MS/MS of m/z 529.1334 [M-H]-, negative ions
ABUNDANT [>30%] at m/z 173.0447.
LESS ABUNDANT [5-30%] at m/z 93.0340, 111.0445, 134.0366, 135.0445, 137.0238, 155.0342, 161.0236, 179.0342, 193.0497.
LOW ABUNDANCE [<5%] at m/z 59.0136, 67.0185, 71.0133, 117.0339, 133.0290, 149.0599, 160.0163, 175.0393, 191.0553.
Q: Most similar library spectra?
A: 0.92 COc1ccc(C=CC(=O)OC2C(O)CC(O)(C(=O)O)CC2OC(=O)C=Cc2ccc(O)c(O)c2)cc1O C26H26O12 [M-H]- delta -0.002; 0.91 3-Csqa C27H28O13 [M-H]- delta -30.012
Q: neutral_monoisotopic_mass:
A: 530.1424
Q: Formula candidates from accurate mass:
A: C15H28ClFN10O4S2 (-0.4 ppm), C19H28F6O8S (-0.4 ppm), C25H23N8O2PS (+0.8 ppm), C26H26O12 (-3.3 ppm), C16H28F5N4O6PS (+3.7 ppm); 288 CHNOPSFCl formulas within 5 ppm
Q: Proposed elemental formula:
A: C26H26O12
Q: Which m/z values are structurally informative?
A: 179.0342 = caffeate
Q: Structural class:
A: Organic oxygen compounds / Organooxygen compounds
Q: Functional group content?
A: carboxylic acid, ester, phenol, alcohol, methoxy, benzene ring
Q: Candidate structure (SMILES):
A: COc1cc(C=CC(=O)OC2CC(O)(C(=O)O)CC(O)C2OC(=O)C=Cc2ccc(O)c(O)c2)ccc1O
Q: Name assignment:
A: 4-Caffeoyl-5-feruloylquinic acid
Q: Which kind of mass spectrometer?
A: Orbitrap ID-X
Q: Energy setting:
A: NCE 60
